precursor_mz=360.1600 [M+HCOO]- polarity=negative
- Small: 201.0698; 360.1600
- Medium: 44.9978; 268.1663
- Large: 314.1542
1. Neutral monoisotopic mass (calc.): 315.1617
2. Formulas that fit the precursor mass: C14H25N3O3S (+0.4 ppm), C12H27FNO5P (+2.3 ppm), C9H26ClN7OS (+3.1 ppm); 15 CHNOPSFCl formulas within 5 ppm
3. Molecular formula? C14H25N3O3S
4. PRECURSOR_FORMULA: C15H26N3O5S-
5. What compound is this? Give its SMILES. CC(=O)NCCCNC(=O)C1CSCN1C(=O)C(C)(C)C
6. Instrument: Orbitrap ID-X
7. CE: NCE 15
